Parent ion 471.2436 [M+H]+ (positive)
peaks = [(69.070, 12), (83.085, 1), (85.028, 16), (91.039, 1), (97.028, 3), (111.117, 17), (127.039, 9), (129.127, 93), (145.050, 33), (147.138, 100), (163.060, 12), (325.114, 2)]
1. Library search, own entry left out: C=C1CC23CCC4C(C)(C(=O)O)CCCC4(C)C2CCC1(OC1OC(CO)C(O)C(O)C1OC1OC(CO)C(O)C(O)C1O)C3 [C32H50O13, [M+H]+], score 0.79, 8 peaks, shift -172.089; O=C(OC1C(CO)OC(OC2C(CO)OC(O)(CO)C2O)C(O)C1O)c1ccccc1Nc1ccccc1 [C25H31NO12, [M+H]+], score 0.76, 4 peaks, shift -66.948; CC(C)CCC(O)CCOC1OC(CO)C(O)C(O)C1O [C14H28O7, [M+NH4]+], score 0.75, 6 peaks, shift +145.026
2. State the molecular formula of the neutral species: C20H38O12
3. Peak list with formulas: 147.138 C8H19O2+, 145.050 C6H9O4+, 129.127 C8H17O+, 111.117 C8H15+, 85.028 C4H5O2+
4. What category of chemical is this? Fatty acyl glycosides
5. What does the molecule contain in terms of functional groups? alcohol, glycoside
6. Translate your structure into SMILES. CC(C)CCC(O)CCOC1OC(CO)C(O)C(O)C1OC1OC(CO)C(O)C(O)C1O
7. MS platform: Orbitrap ID-X
8. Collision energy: 20% (normalized)
